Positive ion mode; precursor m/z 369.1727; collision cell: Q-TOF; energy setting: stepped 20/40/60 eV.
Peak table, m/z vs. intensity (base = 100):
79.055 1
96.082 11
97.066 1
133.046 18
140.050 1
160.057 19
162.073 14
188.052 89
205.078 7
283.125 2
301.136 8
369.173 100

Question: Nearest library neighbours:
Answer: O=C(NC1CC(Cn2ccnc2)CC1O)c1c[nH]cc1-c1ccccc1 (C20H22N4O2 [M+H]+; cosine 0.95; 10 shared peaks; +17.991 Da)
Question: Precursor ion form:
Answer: [M+H]+
Question: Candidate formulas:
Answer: C11H24N6O8 (-0.4 ppm), C20H21FN4O2 (+1.5 ppm), C15H19F3N8 (-8.3 ppm), C20H26F2O2S (+8.9 ppm); 72 CHNOPSFCl formulas within 10 ppm
Question: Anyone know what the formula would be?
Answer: C20H21FN4O2
Question: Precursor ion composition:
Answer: C20H22FN4O2+
Question: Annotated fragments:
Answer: 188.052 C11H7FNO+; 162.073 C10H9FN+; 160.057 C10H7FN+
Question: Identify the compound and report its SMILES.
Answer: O=C(NC1CC(Cn2ccnc2)CC1O)c1c[nH]cc1-c1ccc(F)cc1
